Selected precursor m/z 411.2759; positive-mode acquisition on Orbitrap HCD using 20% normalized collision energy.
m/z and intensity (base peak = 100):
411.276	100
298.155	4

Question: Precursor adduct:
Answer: [M+H]+
Question: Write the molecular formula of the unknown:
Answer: C24H34N4O2
Question: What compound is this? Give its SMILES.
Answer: CCCOc1nc2ccccc2nc1N1CCCC(C(=O)NC2CCCCC2C)C1
Question: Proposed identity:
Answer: N-(2-methylcyclohexyl)-1-(3-propoxyquinoxalin-2-yl)piperidine-3-carboxamide
